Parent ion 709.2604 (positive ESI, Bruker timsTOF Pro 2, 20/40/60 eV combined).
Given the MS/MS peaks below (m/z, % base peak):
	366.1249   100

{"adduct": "[2M+Na]+", "formula": "C18H21N3O2S", "fragments": "366.1249 C18H21N3NaO2S+", "rdbe": "10"}
